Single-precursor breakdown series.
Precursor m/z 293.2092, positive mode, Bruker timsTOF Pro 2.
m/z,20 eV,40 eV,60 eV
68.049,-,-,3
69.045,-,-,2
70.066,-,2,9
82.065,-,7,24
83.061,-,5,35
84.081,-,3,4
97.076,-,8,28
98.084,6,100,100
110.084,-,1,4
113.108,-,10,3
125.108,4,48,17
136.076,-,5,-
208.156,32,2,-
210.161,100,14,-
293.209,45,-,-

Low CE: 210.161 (C11H20N3O+) most intense. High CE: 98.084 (C5H10N2+) most intense.
1. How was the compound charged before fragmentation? [M+H]+
2. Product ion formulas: 210.161 C11H20N3O+; 208.156 C10H18N5+; 125.108 C7H13N2+; 98.084 C5H10N2+; 97.076 C5H9N2+; 83.061 C4H7N2+; 82.065 C5H8N+
3. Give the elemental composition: C14H24N6O
4. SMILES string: CC(C(=O)NC1CC1)N1CCN(Cc2ncnn2C)CC1
